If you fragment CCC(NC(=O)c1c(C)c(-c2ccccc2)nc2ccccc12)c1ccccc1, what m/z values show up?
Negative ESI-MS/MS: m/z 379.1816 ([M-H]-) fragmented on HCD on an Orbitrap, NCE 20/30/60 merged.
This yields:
s (over 30%): 218.0969 [C16H12N-] 379.1802 [C26H23N2O-]. m (5 to 30%): 203.0734 [C15H9N-] 216.0812 [C16H10N-].
